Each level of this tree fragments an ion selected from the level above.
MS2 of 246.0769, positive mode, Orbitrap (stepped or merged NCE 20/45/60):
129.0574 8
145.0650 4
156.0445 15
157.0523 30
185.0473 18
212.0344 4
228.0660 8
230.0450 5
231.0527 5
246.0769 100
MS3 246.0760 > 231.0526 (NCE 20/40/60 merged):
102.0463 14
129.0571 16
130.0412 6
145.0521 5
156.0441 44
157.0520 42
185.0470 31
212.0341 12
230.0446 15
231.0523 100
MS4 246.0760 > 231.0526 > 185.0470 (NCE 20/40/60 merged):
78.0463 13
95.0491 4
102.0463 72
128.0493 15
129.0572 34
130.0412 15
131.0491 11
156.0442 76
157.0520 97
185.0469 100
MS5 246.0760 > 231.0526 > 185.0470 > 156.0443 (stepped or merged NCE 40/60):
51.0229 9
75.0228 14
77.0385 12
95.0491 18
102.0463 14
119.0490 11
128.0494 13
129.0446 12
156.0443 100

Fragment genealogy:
C13H12NO4+ -(CH3)-> C12H9NO4+ -(CH2O2)-> C11H7NO2+ -(CHO)-> C10H6NO+
Adduct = [M+H]+
Formula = C13H11NO4
Smiles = COc1ccccc1-c1ccc(C(=O)O)c(=O)[nH]1
